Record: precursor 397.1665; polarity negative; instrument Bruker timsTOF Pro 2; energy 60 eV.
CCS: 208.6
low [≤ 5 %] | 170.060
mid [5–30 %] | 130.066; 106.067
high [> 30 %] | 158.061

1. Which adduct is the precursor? [M-H]-
2. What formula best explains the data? C24H22N4O2
3. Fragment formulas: 170.060 C11H8NO-; 158.061 C10H8NO-; 130.066 C9H8N-; 106.067 C7H8N-
4. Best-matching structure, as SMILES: CN(c1ccccc1)c1ccc(C(=O)N2CCC3(C2)C(=O)Nc2ccccc23)cn1
